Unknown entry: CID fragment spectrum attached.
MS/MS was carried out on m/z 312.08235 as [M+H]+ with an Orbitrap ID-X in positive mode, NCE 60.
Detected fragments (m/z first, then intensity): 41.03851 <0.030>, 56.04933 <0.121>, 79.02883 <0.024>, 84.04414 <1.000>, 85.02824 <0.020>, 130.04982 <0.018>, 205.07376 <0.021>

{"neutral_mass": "311.0753", "precursor_ion": "C12H14N3O7+", "fragments": "84.04414 C4H6NO+, 56.04933 C3H6N+, 41.03851 C3H5+", "formula": "C12H13N3O7", "rdbe": "8", "groups": "carboxylic acid, amide, primary amine, nitro, benzene ring", "smiles": "NC(CCC(=O)Nc1ccc([N+](=O)[O-])c(C(=O)O)c1)C(=O)O"}
